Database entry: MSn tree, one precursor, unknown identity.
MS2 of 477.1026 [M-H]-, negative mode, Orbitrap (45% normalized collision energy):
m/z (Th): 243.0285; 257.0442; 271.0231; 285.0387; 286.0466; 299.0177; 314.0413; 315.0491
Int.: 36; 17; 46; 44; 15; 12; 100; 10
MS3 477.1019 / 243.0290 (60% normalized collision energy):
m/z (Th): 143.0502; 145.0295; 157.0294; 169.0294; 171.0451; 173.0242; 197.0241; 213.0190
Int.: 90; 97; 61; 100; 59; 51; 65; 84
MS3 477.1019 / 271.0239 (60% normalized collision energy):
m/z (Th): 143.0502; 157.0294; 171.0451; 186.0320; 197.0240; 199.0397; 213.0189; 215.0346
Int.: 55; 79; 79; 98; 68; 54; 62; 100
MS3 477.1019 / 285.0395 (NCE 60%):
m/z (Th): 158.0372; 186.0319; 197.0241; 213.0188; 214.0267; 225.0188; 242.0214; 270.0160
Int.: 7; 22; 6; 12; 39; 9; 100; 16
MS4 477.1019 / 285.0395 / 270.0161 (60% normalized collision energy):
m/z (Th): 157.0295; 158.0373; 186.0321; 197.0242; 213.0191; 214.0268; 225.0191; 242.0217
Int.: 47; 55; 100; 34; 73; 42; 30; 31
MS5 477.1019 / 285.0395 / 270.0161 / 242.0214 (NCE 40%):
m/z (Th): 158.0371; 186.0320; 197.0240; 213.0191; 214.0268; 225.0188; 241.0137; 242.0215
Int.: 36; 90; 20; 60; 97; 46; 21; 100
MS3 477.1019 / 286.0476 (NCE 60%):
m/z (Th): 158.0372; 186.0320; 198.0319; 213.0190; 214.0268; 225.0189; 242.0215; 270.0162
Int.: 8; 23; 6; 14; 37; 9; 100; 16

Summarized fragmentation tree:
C22H21O12-, minus C8H14O6 gives C14H7O6-
C22H21O12-, minus C7H12O6 gives C15H9O6-, minus CH3 gives C14H6O6-, minus CO gives C13H6O5-
C22H21O12-, minus C7H11O6 gives C15H10O6-
- What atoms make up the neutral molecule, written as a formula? C22H22O12
- What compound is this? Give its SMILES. COc1cc(-c2oc3cc(O)cc(O)c3c(=O)c2OC2OC(CO)C(O)C(O)C2O)ccc1O
- Identified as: Isorhamnetin 3-galactoside
